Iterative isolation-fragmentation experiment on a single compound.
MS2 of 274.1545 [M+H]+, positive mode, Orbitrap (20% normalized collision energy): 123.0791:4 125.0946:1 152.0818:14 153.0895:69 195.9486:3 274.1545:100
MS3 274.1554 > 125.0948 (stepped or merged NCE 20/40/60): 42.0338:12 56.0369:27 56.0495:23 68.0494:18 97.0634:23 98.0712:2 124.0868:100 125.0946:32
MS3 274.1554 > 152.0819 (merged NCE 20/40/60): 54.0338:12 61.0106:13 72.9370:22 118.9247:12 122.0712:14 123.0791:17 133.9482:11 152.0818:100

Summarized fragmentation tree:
C15H20N3O2+ -(C9H9O2)-> C6H11N3+
C15H20N3O2+ -(C8H10O)-> C7H10N3O+
formula: C15H19N3O2
smiles: CCc1ccccc1OCc1nnc2n1CCOCC2
